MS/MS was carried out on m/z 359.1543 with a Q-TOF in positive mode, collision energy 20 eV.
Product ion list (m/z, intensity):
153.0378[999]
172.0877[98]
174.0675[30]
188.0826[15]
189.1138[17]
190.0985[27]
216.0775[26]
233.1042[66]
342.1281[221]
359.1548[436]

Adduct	[M+H]+
Formula	C18H22N4O2S
Smiles	c1(C(N)=O)cccnc1N1CCN(C(=O)c2cc(C)c(CC)s2)CC1
